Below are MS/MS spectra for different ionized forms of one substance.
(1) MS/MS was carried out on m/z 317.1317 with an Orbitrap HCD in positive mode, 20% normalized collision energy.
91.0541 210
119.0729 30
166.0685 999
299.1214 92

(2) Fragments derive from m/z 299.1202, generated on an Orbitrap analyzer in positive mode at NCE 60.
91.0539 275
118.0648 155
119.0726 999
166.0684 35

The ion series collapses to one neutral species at 316.1244 from 317.1317 as [M+H]+; 316.1235 from 299.1202 as [M+H-H2O]+.
MolecularFormula: C17H20N2O2S. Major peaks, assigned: from the [M+H]+ precursor, 299.1214 C17H19N2OS+, 166.0685 C9H12NS+, 91.0541 C7H7+. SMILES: CSc1ccc(C(O)CNC(=O)NCc2ccccc2)cc1.
